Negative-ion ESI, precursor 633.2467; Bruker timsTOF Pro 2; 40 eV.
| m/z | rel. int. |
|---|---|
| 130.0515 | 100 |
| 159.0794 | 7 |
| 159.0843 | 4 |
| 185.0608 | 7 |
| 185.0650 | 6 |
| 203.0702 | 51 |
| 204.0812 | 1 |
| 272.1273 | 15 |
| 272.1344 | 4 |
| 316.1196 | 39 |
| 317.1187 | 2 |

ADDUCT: [2M-H]-
NEUTRAL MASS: 317.1263
FORMULA: C17H19NO5
SMILES: Cc1ccc2c(CC(=O)N3CCOCC3C(=O)O)coc2c1C
